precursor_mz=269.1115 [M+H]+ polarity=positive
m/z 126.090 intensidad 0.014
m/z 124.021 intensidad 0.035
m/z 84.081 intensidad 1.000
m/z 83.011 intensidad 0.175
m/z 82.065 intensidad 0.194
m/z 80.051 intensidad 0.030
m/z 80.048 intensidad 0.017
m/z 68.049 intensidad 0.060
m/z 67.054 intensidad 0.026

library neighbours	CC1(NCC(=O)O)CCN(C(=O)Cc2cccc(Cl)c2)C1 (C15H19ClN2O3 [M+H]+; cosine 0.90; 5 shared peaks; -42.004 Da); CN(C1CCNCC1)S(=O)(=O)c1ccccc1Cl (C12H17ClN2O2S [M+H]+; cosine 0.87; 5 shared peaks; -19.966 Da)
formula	C10H15F3N2O3
precursor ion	C10H16F3N2O3+
fragments	84.081 C5H10N+, 83.011 C2H2F3+, 82.065 C5H8N+
diagnostic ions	84.081 = tetrahydropyridinium (piperidine type)
smiles	CC(=O)N1CCC(NC(=O)OCC(F)(F)F)CC1
instrument	Bruker timsTOF Pro 2
collision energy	60 eV
